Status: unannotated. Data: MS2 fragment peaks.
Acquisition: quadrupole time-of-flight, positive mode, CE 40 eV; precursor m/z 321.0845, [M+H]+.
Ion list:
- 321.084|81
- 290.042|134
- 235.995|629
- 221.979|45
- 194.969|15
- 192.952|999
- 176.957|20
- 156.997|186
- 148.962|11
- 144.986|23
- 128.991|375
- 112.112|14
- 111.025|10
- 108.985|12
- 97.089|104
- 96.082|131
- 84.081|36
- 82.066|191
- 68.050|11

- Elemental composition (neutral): C13H18ClFN2O2S
- In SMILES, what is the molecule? CNCC1CCCN(S(=O)(=O)c2cc(F)ccc2Cl)C1
